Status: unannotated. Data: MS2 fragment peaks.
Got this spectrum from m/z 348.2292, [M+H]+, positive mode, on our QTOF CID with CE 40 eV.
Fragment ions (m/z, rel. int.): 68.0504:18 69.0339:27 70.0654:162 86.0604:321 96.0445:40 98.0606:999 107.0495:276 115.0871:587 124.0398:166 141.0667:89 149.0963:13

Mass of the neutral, [M+H]+ basis: 348.2292 - 1.0073 = 347.2219 Da
At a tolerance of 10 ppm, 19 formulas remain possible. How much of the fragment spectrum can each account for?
C12H29N9OS +1.0 ppm, 100%
C19H29N3O3 +3.0 ppm, 100%
C13H30N7O2P +5.9 ppm, 100%
C12H26FN9O2 +7.4 ppm, 100%
C14H27F2N7O -7.5 ppm, 100%
Candidate C19H29N3O3 preferred (+3.0 ppm, RDBE 7); candidates such as C12H29N9OS achieve the same coverage only with more heteroatom kinds.
Breaking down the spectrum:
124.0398 C6H6NO2+, loss of C13H24N2O
115.0871 C5H11N2O+, loss of C14H19NO2
107.0495 C7H7O+, loss of C12H23N3O2; hydroxybenzyl
98.0606 C5H8NO+, loss of C14H22N2O2
86.0604 C4H8NO+, loss of C15H22N2O2
Give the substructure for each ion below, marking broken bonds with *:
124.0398 *C(=O)C1CCN(C(*)=O)C1
115.0871 *N1CCC(C(N)=O)C1
107.0495 *Cc1ccc(O*)cc1
Match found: C19H29N3O3 / CC(CCc1ccc(OC(C)C)cc1)NC(=O)N1CCC(C(N)=O)C1
